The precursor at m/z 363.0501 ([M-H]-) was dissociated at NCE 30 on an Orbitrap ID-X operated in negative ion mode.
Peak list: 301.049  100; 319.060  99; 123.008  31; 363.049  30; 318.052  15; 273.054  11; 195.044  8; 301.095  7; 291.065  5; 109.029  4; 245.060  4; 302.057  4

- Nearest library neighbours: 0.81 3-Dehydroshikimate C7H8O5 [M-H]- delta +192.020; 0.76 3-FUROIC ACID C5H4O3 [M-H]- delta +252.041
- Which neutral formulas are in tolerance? C20H12O7 (-2.5 ppm), C14H17ClO9 (+3.5 ppm), C22H6F2N4 (+3.6 ppm); 78 CHNOPSFCl formulas within 5 ppm
- Composition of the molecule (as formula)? C20H12O7
- Predicted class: Benzopyrans / 1-benzopyrans
- SMILES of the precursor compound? O=C1OC2(c3ccccc31)c1ccc(O)c(O)c1Oc1c2ccc(O)c1O
- Can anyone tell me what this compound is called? Gallein
